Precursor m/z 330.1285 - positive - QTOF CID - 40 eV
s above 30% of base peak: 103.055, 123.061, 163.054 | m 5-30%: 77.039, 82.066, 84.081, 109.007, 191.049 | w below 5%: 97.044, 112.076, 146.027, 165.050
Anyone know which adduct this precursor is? [M+H]+
Exact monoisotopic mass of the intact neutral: 329.1209
Which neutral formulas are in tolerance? C14H20FN3O3S (+0.9 ppm), C25H15N (+2.4 ppm), C9H24ClN7S2 (-3.3 ppm), C13H23Cl2F2N3 (-7.6 ppm); 51 CHNOPSFCl formulas within 10 ppm
Give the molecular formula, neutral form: C14H20FN3O3S
Key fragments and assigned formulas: 123.061 C8H8F+; 103.055 C8H7+; 84.081 C5H10N+
Which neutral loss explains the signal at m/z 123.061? C6H13N3O3S
Any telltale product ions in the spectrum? 84.081 = tetrahydropyridinium (piperidine type); 77.039 = phenyl
Q: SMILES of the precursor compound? CC(NC(=O)C1CCN(S(N)(=O)=O)CC1)c1cccc(F)c1
